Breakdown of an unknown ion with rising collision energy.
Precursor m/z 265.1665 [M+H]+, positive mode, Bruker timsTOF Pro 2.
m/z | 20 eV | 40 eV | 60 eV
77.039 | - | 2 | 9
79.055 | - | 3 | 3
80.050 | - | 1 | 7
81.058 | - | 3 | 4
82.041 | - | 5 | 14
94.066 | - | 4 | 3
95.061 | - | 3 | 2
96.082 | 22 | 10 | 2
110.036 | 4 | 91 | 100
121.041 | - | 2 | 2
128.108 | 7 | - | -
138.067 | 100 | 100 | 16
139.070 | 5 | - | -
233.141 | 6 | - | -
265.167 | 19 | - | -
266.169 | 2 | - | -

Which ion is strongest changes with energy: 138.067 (C6H8N3O+) at the low end, 110.036 (C4H4N3O+) at the high end.
1. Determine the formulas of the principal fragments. 138.067 C6H8N3O+; 110.036 C4H4N3O+; 96.082 C6H10N+; 82.041 C3H4N3+
2. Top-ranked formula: C13H20N4O2
3. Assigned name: N-(1-ethyl-1H-pyrazol-4-yl)-4-(methoxymethyl)-1,2,3,6-tetrahydropyridine-1-carboxamide
4. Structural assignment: CCn1cc(NC(=O)N2CC=C(COC)CC2)cn1
